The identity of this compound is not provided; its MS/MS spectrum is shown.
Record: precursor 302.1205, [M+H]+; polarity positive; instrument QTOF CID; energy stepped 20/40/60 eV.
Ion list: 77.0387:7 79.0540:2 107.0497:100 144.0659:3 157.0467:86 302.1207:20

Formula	C14H17F2NO4
Name	methyl (4R)-1-{[4-(difluoromethoxy)phenyl]methyl}-4-hydroxypyrrolidine-2-carboxylate
Smiles	COC(=O)C1CC(O)CN1Cc1ccc(OC(F)F)cc1
